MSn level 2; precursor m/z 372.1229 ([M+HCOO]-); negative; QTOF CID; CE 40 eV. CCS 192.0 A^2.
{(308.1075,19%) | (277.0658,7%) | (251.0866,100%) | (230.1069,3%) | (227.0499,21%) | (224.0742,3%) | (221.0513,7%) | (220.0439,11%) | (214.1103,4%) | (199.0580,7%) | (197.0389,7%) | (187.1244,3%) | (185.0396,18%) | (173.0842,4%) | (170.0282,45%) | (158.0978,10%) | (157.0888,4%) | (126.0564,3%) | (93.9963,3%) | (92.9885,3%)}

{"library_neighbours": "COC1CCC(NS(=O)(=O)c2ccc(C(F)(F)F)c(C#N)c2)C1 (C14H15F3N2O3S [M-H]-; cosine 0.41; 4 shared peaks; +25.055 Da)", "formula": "C14H21N3O4S", "precursor_ion": "C15H22N3O6S-", "smiles": "N(C)C(=O)CC1CN(c2ccc(S(=O)(=O)NC)cc2)CC1O", "name": "rac-2-[(3R,4S)-4-hydroxy-1-[4-(methylsulfamoyl)phenyl]pyrrolidin-3-yl]-N-methylacetamide"}
